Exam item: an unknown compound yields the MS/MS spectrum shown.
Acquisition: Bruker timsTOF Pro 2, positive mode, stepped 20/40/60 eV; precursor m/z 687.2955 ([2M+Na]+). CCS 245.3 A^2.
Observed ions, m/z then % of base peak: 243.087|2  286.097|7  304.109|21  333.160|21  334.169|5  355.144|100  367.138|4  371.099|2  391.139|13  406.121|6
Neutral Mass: 332.1536
Precursor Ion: C36H42F2N4NaO6+
Formula: C18H21FN2O3
Rdbe: 9
Groups: amide, benzene ring, piperidine, aryl fluoride
Smiles: O1CCC(C)(C(=O)N2CCC(c3noc4cc(F)ccc34)CC2)C1
